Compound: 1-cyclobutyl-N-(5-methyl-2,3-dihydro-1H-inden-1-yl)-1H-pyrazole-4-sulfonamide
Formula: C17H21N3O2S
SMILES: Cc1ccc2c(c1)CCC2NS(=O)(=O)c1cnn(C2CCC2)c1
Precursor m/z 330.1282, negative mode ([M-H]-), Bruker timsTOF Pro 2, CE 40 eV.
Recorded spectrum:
66.035:102 77.965:316[NO2S-] 93.046:999[C5H5N2-] 121.077:593[C7H9N2-] 144.082:91[C10H10N-] 172.018:300[C5H6N3O2S-] 185.039:69[C7H9N2O2S-] 200.050:346[C7H10N3O2S-] 302.097:42[C15H16N3O2S-]
